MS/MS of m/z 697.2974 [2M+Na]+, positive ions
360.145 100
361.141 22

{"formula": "C18H19N5O2", "groups": "amide; benzene ring; pyrrolidine; pyrazole", "name": "1-[2-(5-cyclopropyl-1,2,4-oxadiazol-3-yl)pyrrolidin-1-yl]-2-(1H-indazol-3-yl)ethan-1-one", "smiles": "O=C(Cc1n[nH]c2ccccc12)N1CCCC1c1noc(C2CC2)n1", "instrument": "Bruker timsTOF Pro 2", "collision_energy": "40 eV", "ccs": "294.4"}
